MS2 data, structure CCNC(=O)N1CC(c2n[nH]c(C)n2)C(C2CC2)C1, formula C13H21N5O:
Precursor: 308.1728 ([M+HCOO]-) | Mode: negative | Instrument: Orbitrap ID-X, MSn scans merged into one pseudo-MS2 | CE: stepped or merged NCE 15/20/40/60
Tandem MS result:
mz,Rel. Int.,ion
191.1301,100,C10H15N4-
148.0879,33,C8H10N3-
262.1666,16,C13H20N5O-
108.0567,4,C5H6N3-
132.0567,4,C7H6N3-
146.0723,3,C8H8N3-
